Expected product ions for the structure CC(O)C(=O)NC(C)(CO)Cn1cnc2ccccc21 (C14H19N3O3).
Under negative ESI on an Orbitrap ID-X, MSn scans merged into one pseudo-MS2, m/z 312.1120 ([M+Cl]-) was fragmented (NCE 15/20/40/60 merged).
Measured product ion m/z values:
major (>30%) | 117.0455 [C7H5N2-] / 276.1342 [C14H18N3O3-]
moderate (5-30%) | 88.0401 [C3H6NO2-] / 204.1134 [C11H14N3O-] / 312.1111
minor (<5%) | 41.0142
